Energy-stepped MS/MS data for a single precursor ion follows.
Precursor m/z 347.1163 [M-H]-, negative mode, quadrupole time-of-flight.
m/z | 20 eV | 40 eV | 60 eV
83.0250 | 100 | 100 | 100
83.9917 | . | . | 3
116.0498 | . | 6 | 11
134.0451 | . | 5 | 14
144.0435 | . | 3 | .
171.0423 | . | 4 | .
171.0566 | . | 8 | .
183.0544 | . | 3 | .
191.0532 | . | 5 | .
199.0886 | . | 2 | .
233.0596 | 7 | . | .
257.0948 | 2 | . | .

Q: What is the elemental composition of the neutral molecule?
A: C16H17FN4O4
Q: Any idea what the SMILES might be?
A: Cc1nc(C(NC(=O)CN2CCOCC2=O)c2ccccc2F)no1
